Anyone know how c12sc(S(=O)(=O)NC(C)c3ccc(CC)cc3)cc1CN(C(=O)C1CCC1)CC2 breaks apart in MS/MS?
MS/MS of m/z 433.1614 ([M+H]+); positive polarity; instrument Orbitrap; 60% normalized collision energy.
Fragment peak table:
faint [up to 5%]: m/z 83.0487 131.0851 138.0367 220.0792
moderate [5 to 30%]: m/z 91.0538
intense [over 30%]: m/z 55.0539 105.0694 133.1007
